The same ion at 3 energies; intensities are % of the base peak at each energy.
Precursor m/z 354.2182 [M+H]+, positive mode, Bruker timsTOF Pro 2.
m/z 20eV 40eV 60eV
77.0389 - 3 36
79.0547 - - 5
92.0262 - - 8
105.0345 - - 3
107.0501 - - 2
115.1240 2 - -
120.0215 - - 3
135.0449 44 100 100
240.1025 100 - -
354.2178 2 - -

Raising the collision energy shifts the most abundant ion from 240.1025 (C15H14NO2+) to 135.0449 (C8H7O2+).
Label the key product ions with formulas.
240.1025 C15H14NO2+; 135.0449 C8H7O2+; 77.0389 C6H5+
Formula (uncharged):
C21H27N3O2
Any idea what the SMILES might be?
CCN1CCN(Cc2ccc(NC(=O)c3ccccc3OC)cc2)CC1
